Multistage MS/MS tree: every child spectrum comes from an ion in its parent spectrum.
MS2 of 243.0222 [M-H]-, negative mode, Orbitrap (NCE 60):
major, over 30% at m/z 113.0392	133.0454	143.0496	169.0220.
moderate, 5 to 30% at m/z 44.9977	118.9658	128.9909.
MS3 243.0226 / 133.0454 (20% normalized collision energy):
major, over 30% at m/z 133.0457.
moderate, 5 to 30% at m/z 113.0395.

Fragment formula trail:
C11H9ClFO3-, minus C2H3ClO3 gives C9H6F-
Formula: C11H10ClFO3
Smiles: O=C(O)C1CCOC1c1ccc(Cl)c(F)c1
